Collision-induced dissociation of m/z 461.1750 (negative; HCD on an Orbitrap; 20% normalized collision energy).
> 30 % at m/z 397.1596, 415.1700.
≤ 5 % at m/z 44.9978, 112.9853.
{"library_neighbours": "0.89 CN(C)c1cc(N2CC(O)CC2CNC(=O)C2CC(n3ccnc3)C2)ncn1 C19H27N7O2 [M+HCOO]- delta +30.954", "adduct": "[M+HCOO]-", "formula": "C22H28N2O4S", "neutral_losses": "CH2O2 (formic acid from the adduct) to 415.1700", "smiles": "CCN(CC)S(=O)(=O)c1ccc(CNC(=O)C2(O)CCc3ccccc3C2)cc1"}
